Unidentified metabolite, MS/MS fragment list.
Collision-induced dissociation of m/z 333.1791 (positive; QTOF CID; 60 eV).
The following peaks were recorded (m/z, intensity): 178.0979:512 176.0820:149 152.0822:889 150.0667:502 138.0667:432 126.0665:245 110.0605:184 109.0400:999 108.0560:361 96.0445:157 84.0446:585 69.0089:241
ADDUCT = [M+H]+
FORMULA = C14H20N8O2
SMILES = CCOc1cc(C)nc(N2CCN(C(=O)Cn3cnnn3)CC2)n1
